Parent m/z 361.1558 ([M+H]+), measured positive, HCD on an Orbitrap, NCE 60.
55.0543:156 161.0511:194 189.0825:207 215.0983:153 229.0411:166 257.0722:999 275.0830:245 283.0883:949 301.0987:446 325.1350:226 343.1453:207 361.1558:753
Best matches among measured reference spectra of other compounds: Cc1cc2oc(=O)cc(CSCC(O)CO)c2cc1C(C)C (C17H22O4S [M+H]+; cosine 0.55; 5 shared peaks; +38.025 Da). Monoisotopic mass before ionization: 360.1485. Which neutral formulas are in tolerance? C19H21FN2O4 (0.0 ppm), C9H19F3N8O4 (+1.1 ppm), C14H24F4N2O2S (-2.6 ppm), C14H30ClFN2OS2 (+3.6 ppm); 46 CHNOPSFCl formulas within 5 ppm. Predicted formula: C19H21FN2O4. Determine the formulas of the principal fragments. 325.1350 C19H18FN2O2+; 301.0987 C16H14FN2O3+; 283.0883 C16H12FN2O2+; 275.0830 C14H12FN2O3+; 257.0722 C14H10FN2O2+. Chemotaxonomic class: Organoheterocyclic compounds > Quinolines and derivatives > Quinoline carboxylic acids. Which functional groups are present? carboxylic acid, alcohol, aniline nitrogen, benzene ring, pyridine, piperidine, aryl fluoride. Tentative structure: CC1CCc2c(N3CCC(O)CC3)c(F)cc3c(=O)c(C(=O)O)cn1c23. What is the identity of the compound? nadifloxacin.
